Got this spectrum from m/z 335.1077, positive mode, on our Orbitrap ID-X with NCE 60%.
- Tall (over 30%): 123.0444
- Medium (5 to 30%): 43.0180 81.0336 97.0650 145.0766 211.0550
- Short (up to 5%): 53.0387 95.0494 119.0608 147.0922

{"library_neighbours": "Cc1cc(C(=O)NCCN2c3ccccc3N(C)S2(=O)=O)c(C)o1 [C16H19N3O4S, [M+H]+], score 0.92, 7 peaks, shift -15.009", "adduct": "[M+H]+", "formula": "C16H18N2O4S", "fragments": "211.0550 C9H11N2O2S+; 147.0922 C9H11N2+; 145.0766 C9H9N2+; 123.0444 C7H7O2+; 97.0650 C6H9O+; 81.0336 C5H5O+; 53.0387 C4H5+", "smiles": "Cc1cc(C(=O)Nc2ccc(N3CCCS3(=O)=O)cc2)c(C)o1"}
